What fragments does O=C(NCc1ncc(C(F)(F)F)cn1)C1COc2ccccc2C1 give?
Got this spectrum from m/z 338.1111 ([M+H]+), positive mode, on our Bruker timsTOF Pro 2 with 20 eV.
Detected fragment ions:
s, 30-100%: 133.065	178.059	338.112
m, 5-30%: 161.061	320.101
w, 0-5%: 105.070
